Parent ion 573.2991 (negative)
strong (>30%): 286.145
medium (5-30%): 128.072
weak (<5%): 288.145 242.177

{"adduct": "[2M-H]-", "neutral_mass": "287.1521", "formula": "C17H21NO3", "precursor_ion": "C34H41N2O6-", "rdbe": "8", "smiles": "CC1(C(=O)O)CCN(C(=O)C2CCCc3ccccc32)C1", "instrument": "Bruker timsTOF Pro 2", "collision_energy": "20/40/60 eV combined", "ccs": "237.6"}
